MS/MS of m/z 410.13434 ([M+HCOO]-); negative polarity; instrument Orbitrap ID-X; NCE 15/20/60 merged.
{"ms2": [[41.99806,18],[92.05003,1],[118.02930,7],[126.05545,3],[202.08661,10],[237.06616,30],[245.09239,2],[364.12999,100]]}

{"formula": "C20H19N3O4", "fragments": "364.12999 C20H18N3O4-; 237.06616 C14H9N2O2-; 41.99806 CNO-", "diagnostic_ions": "41.99806 = cyanate", "smiles": "N(C(=O)c1ccc2c(=O)n(-c3ccccc3)c(=O)[nH]c2c1)C(CO)C1CC1"}
